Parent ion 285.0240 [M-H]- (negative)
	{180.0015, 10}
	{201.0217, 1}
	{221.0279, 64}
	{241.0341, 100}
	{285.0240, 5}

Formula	C12H9ClF2N2O2
Neutral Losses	CO2 (carbon dioxide) to 241.0341
Rdbe	8
Groups	carboxylic acid; benzene ring; pyrazole; aryl chloride
Smiles	Cc1nn(-c2cccc(Cl)c2)c(C(F)F)c1C(=O)O
Instrument	Orbitrap ID-X
Collision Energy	NCE 20
